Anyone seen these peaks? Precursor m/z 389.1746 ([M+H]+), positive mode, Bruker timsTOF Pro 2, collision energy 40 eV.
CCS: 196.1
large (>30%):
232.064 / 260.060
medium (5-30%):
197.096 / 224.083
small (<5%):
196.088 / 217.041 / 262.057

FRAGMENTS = 260.060 C13H11ClN3O+; 232.064 C12H11ClN3+; 224.083 C13H10N3O+
FORMULA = C20H25ClN4O2
RDBE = 10
SMILES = Cc1cc(C)nc(Nc2ccc(Cl)c(C(=O)N3CCC(CCCO)C3)c2)n1
